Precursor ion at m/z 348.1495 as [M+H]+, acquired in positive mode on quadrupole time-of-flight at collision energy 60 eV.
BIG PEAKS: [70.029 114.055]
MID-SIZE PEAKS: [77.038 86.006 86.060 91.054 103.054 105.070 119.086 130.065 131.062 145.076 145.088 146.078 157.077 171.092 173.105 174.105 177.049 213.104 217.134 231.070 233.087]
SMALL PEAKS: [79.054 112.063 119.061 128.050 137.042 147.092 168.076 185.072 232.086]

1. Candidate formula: C16H21N5O2S
2. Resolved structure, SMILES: CCc1cccc(-n2c(SCC(N)=O)nnc2N2CCOCC2)c1
